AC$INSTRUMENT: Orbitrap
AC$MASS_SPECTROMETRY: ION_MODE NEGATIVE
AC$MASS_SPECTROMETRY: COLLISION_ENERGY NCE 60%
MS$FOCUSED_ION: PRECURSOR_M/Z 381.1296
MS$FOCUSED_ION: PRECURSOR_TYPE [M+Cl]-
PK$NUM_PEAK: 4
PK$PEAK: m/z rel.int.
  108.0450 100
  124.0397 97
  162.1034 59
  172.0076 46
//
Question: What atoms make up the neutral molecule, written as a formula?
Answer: C18H20F2N4O
Question: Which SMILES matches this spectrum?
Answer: O=C(NC(c1ccccc1)C(F)F)N1CCn2nc(C3CC3)cc2C1
